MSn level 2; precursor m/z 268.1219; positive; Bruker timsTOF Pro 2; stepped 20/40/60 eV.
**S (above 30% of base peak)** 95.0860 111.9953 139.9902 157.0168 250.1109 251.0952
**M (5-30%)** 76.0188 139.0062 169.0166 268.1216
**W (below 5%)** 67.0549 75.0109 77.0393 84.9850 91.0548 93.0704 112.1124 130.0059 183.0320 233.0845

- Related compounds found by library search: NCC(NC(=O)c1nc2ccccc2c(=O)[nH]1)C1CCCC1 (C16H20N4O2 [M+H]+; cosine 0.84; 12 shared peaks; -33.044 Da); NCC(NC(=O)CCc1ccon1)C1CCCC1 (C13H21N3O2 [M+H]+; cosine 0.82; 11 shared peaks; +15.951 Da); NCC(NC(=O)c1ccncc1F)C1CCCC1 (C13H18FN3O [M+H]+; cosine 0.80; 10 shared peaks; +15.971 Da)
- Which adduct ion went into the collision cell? [M+H]+
- Which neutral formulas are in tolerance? C13H18ClN3O (+2.9 ppm), C8H18FN5O2S (-7.1 ppm), C6H12F3N9 (-8.1 ppm), C16H14FN3 (-9.6 ppm); 18 CHNOPSFCl formulas within 10 ppm
- Formula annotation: C13H18ClN3O
- Rings/DBs: 6
- Report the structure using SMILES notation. NCC(NC(=O)c1ccc(Cl)cn1)C1CCCC1
